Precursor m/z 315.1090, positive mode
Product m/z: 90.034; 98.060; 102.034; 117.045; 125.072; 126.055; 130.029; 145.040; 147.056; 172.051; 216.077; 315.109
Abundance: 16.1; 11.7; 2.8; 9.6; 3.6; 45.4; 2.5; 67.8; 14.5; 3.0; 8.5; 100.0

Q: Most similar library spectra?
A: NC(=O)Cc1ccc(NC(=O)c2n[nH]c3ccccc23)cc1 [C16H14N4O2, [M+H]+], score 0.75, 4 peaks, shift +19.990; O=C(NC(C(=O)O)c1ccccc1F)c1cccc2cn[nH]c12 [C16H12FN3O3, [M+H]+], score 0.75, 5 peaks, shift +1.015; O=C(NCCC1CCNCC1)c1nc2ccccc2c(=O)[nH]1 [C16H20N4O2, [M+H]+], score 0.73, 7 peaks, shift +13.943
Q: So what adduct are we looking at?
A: [M+H]+
Q: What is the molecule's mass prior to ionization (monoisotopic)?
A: 314.1015
Q: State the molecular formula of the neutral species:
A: C15H14N4O4
Q: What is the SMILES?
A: O=C(NCCN1C(=O)CCC1=O)c1nc2ccccc2c(=O)[nH]1
Q: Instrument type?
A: Bruker timsTOF Pro 2
Q: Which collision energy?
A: stepped 20/40/60 eV
Q: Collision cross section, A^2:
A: 171.6
